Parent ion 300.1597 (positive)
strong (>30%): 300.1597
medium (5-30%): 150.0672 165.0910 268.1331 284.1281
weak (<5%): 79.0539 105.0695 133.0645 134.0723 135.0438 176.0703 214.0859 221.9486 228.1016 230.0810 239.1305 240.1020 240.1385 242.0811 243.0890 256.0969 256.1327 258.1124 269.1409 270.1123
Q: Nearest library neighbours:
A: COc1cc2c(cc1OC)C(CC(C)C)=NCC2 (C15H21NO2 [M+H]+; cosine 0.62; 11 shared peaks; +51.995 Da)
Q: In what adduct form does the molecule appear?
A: [M+H-H2O]+
Q: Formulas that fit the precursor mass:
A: C18H23NO4 (+0.9 ppm), C13H24ClN5O2 (+3.6 ppm), C12H24N5O3P (+4.1 ppm); 14 CHNOPSFCl formulas within 5 ppm
Q: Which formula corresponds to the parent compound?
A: C18H23NO4
Q: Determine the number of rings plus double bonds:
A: 8
Q: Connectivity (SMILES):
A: COc1ccc(CCN2C(=O)C3=C(CCCC3)C2O)cc1OC
Q: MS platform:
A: Orbitrap ID-X
Q: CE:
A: NCE 20/60 merged
